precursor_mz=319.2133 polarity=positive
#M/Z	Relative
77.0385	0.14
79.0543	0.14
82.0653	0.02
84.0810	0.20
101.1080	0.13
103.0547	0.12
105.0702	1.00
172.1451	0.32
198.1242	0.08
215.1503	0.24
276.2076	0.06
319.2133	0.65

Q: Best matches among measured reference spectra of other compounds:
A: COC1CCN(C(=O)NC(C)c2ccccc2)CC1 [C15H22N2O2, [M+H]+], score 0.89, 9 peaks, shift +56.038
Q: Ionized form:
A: [M+H]+
Q: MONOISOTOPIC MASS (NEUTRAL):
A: 318.2056
Q: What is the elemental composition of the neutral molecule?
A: C17H26N4O2
Q: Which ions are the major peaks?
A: 215.1503 C9H19N4O2+; 172.1451 C8H18N3O+; 105.0702 C8H9+; 84.0810 C5H10N+; 77.0385 C6H5+
Q: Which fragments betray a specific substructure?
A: 84.0810 = tetrahydropyridinium (piperidine type); 77.0385 = phenyl
Q: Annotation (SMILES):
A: c1cccc(C(C)N2CCC(NC(=O)C(C)NC(N)=O)CC2)c1
Q: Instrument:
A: Bruker timsTOF Pro 2
Q: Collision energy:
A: stepped 20/40/60 eV
Q: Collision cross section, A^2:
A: 175.2
